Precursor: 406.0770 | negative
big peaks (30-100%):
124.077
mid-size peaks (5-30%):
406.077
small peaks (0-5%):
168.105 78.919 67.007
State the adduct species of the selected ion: [M-H]-. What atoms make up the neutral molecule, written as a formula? C18H22BrN3O3. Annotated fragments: 124.077 C7H10NO-. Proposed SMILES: Cc1cc(Br)ccc1NC(=O)CN(C)C(=O)c1cc(C(C)(C)C)on1. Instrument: Bruker timsTOF Pro 2. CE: stepped 20/40/60 eV. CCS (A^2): 190.1.
